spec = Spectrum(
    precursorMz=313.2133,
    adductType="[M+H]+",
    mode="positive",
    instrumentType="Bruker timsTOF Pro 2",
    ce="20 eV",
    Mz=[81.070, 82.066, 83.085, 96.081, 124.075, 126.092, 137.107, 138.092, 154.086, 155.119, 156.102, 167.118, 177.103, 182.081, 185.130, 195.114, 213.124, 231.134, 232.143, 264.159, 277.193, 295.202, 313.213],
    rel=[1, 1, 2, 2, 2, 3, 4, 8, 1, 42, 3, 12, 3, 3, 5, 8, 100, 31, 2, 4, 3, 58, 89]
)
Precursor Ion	C16H29N2O4+
Formula	C16H28N2O4
Rdbe	4
Smiles	CNC(=O)CC1(O)CCCN(C(=O)COCC2CCCC2)C1
Name	2-{1-[2-(cyclopentylmethoxy)acetyl]-3-hydroxypiperidin-3-yl}-N-methylacetamide
